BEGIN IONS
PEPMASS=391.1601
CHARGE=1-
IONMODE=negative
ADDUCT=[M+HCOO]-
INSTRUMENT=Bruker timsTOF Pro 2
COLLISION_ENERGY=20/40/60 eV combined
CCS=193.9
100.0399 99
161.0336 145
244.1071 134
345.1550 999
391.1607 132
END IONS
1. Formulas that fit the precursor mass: C15H21F3N4O2 (+0.7 ppm), C20H24ClFN2 (+2.0 ppm), C12H22F4N4O3 (-2.6 ppm), C13H26N6OS2 (+2.7 ppm); 57 CHNOPSFCl formulas within 10 ppm
2. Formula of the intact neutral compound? C15H21F3N4O2
3. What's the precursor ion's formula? C16H22F3N4O4-
4. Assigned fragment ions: 345.1550 C15H20F3N4O2-, 244.1071 C11H13F3N3-, 161.0336 C6H4F3N2-
5. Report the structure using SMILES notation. CC(O)CNC(=O)NC1CCN(c2ccc(C(F)(F)F)cn2)CC1
